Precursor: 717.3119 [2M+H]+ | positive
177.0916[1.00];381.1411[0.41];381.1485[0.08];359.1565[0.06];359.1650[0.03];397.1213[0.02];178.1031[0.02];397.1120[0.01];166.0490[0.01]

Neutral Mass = 358.1529
Formula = C19H22N2O5
Fragments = 177.0916 C11H13O2+
Smiles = CC(NC(=O)c1ccoc1)C(=O)NC(C)c1ccc2c(c1)OCCCO2
Instrument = Bruker timsTOF Pro 2
Collision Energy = stepped 20/40/60 eV
Ccs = 262.2
